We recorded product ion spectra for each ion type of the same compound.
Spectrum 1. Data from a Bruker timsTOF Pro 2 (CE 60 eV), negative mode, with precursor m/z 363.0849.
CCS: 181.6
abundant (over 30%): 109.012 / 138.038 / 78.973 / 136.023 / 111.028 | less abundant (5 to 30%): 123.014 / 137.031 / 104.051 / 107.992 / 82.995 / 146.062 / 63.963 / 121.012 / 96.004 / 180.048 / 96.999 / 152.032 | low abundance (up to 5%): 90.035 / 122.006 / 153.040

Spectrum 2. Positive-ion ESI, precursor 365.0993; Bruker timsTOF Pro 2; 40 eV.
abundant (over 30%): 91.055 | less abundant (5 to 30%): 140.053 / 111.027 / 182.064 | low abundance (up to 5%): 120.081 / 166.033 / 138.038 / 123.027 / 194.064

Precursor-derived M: 364.0922 from 363.0849 as [M-H]-, 364.0920 from 365.0993 as [M+H]+.
Q: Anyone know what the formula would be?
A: C17H20N2O3S2
Q: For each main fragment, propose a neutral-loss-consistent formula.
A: from the [M+H]+ precursor, 182.064 C9H12NOS+, 166.033 C8H8NOS+, 140.053 C7H10NS+, 111.027 C6H7S+, 91.055 C7H7+
Q: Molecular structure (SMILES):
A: O=C(CCNS(=O)(=O)Cc1ccccc1)N1CCc2sccc2C1
